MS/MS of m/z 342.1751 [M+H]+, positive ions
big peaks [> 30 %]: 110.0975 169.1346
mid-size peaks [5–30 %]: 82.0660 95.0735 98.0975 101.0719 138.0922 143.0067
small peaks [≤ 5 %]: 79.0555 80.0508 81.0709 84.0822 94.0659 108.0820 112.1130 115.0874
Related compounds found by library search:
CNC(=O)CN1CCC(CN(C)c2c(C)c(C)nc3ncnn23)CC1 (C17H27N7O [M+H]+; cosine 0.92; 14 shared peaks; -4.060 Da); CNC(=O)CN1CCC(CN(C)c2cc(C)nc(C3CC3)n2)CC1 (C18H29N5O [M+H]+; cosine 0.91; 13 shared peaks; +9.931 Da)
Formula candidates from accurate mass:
C17H25ClFN3O (+2.4 ppm), C15H29F2NOS2 (+5.7 ppm), C10H22ClF2N9 (+6.9 ppm), C15H27N5S2 (-8.7 ppm), C18H28FNS2 (+9.1 ppm); 38 CHNOPSFCl formulas within 10 ppm
What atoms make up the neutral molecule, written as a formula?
C17H25ClFN3O
Can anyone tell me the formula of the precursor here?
C17H26ClFN3O+
Which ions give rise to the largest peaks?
169.1346 C9H17N2O+, 110.0975 C7H12N+, 101.0719 C4H9N2O+, 98.0975 C6H12N+, 82.0660 C5H8N+
Deduced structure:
CNC(=O)CN1CCC(CN(C)Cc2cc(F)ccc2Cl)CC1
Instrument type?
Bruker timsTOF Pro 2
Energy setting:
60 eV
Collision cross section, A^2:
171.6
